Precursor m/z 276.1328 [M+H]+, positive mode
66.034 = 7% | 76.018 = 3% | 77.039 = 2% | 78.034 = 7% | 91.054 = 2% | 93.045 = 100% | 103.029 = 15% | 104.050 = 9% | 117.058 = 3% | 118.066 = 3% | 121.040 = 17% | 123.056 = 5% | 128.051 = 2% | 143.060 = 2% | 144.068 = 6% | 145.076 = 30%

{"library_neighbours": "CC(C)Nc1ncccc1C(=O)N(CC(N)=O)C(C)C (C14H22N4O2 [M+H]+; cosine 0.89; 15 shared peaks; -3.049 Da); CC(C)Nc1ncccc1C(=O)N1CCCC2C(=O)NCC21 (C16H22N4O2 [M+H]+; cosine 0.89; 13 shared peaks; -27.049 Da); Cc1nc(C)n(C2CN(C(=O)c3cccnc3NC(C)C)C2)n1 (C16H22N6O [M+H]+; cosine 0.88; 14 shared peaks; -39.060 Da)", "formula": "C12H16F3N3O", "fragments": "145.076 C9H9N2+; 144.068 C9H8N2+; 123.056 C6H7N2O+; 121.040 C6H5N2O+; 104.050 C7H6N+; 103.029 C6H3N2+; 93.045 C5H5N2+; 78.034 C5H4N+", "smiles": "CC(C)Nc1ncccc1C(=O)N(C)CC(F)(F)F", "instrument": "Bruker timsTOF Pro 2", "collision_energy": "60 eV", "ccs": "156.9"}
